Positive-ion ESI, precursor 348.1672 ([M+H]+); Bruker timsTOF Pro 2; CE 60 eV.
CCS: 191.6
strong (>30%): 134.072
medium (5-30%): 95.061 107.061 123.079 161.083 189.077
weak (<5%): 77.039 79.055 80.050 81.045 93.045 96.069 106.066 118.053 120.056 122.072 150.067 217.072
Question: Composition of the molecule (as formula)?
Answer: C16H21N5O4
Question: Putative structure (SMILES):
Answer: CCCOC(=O)CCNC(=O)c1cc(=O)n(-c2nc(C)cc(C)n2)[nH]1
Question: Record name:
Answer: propyl 3-{[1-(4,6-dimethylpyrimidin-2-yl)-5-oxo-2,5-dihydro-1H-pyrazol-3-yl]formamido}propanoate
